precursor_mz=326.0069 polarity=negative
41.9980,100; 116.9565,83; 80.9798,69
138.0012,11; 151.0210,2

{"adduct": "[M-H]-", "formula": "C14H14ClNO2S2", "smiles": "O=C(NCC1(O)CCCc2sccc21)c1ccc(Cl)s1", "instrument": "Orbitrap ID-X", "collision_energy": "NCE 60%"}
